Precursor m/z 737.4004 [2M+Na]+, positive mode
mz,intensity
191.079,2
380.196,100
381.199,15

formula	C20H27N3O3
precursor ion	C40H54N6NaO6+
smiles	COc1ccc2c(c1)C1(CC1)CN(C(=O)NCC1CCN(C)C(=O)C1)C2
instrument	Bruker timsTOF Pro 2
collision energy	40 eV
ccs	266.9
